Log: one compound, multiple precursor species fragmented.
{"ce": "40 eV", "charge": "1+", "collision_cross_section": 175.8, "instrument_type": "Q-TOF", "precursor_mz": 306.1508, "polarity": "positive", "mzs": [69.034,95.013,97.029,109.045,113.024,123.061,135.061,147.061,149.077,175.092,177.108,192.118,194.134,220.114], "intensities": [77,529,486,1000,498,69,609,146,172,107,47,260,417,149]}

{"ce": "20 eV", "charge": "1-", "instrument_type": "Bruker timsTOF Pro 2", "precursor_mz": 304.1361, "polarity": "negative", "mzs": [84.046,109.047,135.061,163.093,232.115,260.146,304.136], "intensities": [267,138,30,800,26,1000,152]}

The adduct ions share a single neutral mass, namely 305.1435 from 306.1508 as [M+H]+, 305.1434 from 304.1361 as [M-H]-.
Question: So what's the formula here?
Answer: C17H20FNO3
Question: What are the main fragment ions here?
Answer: from the [M-H]- precursor, 260.146 C16H19FNO-; 163.093 C11H12F-; 109.047 C7H6F-; 84.046 C4H6NO-
Question: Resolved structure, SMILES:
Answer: O=C(O)C1(C(=O)N2CCC(Cc3cccc(F)c3)CC2)CC1
